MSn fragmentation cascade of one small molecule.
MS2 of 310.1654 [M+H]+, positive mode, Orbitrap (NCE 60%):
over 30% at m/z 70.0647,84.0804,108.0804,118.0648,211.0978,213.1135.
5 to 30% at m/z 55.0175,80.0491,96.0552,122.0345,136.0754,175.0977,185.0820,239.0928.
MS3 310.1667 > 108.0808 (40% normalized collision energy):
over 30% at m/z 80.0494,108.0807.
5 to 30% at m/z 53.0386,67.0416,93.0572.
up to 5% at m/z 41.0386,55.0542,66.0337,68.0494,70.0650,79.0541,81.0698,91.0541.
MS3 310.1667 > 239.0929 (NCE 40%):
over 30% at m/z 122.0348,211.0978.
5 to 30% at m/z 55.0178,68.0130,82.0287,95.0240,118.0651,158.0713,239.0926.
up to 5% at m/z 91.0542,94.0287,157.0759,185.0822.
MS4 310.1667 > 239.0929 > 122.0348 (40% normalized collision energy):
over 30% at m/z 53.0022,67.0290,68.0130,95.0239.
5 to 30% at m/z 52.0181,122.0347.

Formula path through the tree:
C17H20N5O+ -(C4H9N)-> C13H11N4O+
formula: C17H19N5O
smiles: Cc1cccc(-c2nc3nc(CN4CCCC4)cc(=O)n3[nH]2)c1
name: 2-(3-METHYLPHENYL)-5-[(PYRROLIDIN-1-YL)METHYL]-4H,7H-[1,2,4]TRIAZOLO[1,5-A]PYRIMIDIN-7-ONE
